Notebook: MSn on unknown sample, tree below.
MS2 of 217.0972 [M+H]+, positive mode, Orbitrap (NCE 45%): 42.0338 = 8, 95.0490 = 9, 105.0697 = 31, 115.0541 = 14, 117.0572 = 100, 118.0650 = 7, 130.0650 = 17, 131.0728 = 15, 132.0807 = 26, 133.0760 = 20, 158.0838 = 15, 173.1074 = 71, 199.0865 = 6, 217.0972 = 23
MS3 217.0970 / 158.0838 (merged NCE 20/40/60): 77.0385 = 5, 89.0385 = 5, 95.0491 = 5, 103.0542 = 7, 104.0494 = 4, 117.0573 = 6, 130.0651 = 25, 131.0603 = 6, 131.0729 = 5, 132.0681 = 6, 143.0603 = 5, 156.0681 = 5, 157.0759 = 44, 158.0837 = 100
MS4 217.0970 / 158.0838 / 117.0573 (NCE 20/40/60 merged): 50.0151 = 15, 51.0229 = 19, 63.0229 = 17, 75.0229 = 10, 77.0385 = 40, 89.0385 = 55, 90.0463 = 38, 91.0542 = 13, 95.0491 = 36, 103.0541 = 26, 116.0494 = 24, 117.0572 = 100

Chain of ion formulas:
C12H13N2O2+, minus C2H3O2 gives C10H10N2+, minus C2H3N gives C8H7N+
Question: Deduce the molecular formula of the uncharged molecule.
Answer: C12H12N2O2
Question: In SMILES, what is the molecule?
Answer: Cc1nn(-c2ccccc2)c(C)c1C(=O)O
